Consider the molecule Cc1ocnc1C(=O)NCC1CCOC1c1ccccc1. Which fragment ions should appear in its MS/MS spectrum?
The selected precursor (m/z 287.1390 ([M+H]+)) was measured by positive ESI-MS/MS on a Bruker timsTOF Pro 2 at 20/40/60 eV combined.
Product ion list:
110.024, 1.000 C5H4NO2+ | 139.051, 0.398 C6H7N2O2+ | 128.062, 0.105 C10H8+ | 143.086, 0.080 C11H11+ | 127.052, 0.058 C5H7N2O2+ | 68.013, 0.052 C3H2NO+ | 115.054, 0.025 C9H7+ | 91.055, 0.020 C7H7+
CCS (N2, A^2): 163.9
